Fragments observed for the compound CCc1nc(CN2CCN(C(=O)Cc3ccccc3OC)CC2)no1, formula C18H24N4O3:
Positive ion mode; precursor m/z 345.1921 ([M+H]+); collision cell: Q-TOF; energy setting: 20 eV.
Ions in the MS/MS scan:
345.1934 47 | 247.1447 100 | 197.1403 65 | 121.0656 13 | 99.0929 24
CCS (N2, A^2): 186.2
